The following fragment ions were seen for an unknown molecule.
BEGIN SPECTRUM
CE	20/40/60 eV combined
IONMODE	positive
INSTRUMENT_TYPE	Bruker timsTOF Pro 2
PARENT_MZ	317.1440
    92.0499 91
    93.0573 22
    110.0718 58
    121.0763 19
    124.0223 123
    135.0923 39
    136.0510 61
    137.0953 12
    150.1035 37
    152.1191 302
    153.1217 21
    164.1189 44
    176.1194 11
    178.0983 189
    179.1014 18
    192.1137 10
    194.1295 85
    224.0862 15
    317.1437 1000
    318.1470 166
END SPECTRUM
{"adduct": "[M+H]+", "neutral_mass": "316.1358", "precursor_ion": "C16H21N4OS+", "fragments": "178.0983 C9H12N3O+, 152.1191 C8H14N3+, 124.0223 C6H6NS+", "formula": "C16H20N4OS", "rdbe": "9", "groups": "amide; thioether; pyridine; pyrazole", "smiles": "Cn1nc2c(c1NC(=O)CSCc1cccnc1)CCCC2", "name": "N-(2-methyl-4,5,6,7-tetrahydro-2H-indazol-3-yl)-2-{[(pyridin-3-yl)methyl]sulfanyl}acetamide"}
